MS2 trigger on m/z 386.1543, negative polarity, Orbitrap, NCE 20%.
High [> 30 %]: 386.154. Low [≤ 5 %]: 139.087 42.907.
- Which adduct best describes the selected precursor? [M-H]-
- Possible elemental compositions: C20H25N3O3S (-0.2 ppm), C13H28ClFN5O3P (+3.5 ppm), C22H26ClNO3 (+3.8 ppm), C12H24ClF2N7O3 (+4.8 ppm); 48 CHNOPSFCl formulas within 5 ppm
- Molecular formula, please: C20H25N3O3S
- Determine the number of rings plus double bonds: 10
- Write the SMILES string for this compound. CCC(CC)C(=O)Nc1nc(-c2ccc3c(c2)N(CC)C(=O)CO3)c(C)s1
